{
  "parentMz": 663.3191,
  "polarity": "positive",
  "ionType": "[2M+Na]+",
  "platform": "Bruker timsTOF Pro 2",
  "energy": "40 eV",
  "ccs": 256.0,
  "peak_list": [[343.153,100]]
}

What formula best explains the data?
C19H20N4O
What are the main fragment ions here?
343.153 C19H20N4NaO+
What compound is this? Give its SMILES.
c1cnc(C(=O)N2CCCC2c2cc(C)cc(C)c2)c2nccn12
